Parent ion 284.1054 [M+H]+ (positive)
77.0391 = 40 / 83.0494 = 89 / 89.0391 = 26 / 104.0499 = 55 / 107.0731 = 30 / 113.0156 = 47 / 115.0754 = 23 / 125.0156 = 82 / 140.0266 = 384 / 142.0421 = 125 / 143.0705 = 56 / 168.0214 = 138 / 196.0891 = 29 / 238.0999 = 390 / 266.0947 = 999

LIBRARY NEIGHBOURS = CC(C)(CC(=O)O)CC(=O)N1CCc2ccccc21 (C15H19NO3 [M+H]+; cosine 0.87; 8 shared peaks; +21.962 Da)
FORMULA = C14H18ClNO3
PRECURSOR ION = C14H19ClNO3+
FRAGMENTS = 266.0947 C14H17ClNO2+; 238.0999 C13H17ClNO+; 140.0266 C7H7ClN+
NEUTRAL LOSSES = H2O (water) to 266.0947, CH2O2 (formic acid (or H2O + CO)) to 238.0999
RDBE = 6
GROUPS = carboxylic acid, amide, benzene ring, aryl chloride
SMILES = Cc1ccc(NC(=O)CC(C)(C)CC(=O)O)cc1Cl
INSTRUMENT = Bruker timsTOF Pro 2
COLLISION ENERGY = 20/40/60 eV combined
